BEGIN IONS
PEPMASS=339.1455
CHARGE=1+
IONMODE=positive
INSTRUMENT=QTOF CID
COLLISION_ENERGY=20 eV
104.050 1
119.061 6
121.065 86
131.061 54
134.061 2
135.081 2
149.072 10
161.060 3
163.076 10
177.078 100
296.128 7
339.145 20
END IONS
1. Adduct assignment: [M+H]+
2. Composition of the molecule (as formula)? C18H18N4O3
3. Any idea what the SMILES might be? COc1ccc(CCC(=O)OCc2nnnn2-c2ccccc2)cc1
